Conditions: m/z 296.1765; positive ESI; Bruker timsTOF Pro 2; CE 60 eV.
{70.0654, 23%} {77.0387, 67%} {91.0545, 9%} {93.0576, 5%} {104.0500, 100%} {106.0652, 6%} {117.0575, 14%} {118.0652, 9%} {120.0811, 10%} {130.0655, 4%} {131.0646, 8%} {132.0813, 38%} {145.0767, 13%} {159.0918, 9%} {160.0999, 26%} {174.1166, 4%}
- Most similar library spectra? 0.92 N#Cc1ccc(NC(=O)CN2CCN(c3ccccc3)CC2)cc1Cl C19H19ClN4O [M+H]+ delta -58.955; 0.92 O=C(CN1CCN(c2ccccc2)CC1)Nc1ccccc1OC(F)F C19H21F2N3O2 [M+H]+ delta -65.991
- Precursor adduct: [M+H]+
- Which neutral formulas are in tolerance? C18H21N3O (+2.6 ppm), C16H26NO2P (-3.0 ppm), C12H23F2N3O3 (-5.2 ppm); 14 CHNOPSFCl formulas within 10 ppm
- Candidate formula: C18H21N3O
- Formula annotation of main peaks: 160.0999 C10H12N2+; 132.0813 C9H10N+; 104.0500 C7H6N+; 77.0387 C6H5+; 70.0654 C4H8N+
- Rings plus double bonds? 10
- Which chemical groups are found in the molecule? amide; tertiary amine; aniline nitrogen; benzene ring; piperazine
- 2D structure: O=C(CN1CCN(c2ccccc2)CC1)Nc1ccccc1
